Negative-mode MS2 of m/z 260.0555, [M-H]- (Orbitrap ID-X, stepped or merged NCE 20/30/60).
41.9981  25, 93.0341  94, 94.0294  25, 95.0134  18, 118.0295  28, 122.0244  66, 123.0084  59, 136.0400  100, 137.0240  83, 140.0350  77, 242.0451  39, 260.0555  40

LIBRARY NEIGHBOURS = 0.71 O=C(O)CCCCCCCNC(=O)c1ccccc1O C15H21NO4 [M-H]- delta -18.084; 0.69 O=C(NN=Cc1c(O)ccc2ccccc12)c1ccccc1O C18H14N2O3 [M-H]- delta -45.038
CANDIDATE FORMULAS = C8H11F4NO4 (+1.4 ppm), C13H11NO5 (-3.6 ppm), C7H16ClNO7 (+4.8 ppm); 10 CHNOPSFCl formulas within 5 ppm
FORMULA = C13H11NO5
DIAGNOSTIC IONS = 41.9981 = cyanate
SMILES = O=C(NC1=CC(=O)C2OC2C1O)c1ccccc1O
NAME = (+)-DHMEQ
